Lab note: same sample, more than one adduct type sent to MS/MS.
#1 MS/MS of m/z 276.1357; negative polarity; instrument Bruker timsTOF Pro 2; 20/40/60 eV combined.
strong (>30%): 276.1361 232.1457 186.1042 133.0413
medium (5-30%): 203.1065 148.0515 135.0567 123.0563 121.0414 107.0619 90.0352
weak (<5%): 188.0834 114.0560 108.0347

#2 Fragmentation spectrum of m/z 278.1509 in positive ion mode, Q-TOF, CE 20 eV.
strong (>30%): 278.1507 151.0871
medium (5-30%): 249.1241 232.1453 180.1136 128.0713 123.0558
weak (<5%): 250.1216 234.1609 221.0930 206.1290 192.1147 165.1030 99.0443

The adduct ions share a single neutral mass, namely 277.1430 from 276.1357 as [M-H]-; 277.1436 from 278.1509 as [M+H]+.
Formula: C14H19N3O3
Fragments: from the [M-H]- precursor, 232.1457 C13H18N3O-, 186.1042 C11H12N3-, 133.0413 C7H5N2O-, 123.0563 C6H7N2O-, 90.0352 C6H4N-
Smiles: CCOc1ncnc2c1CN(C(C(=O)O)C1CC1)CC2
Name: 2-cyclopropyl-2-{4-ethoxy-5H,6H,7H,8H-pyrido[4,3-d]pyrimidin-6-yl}acetic acid
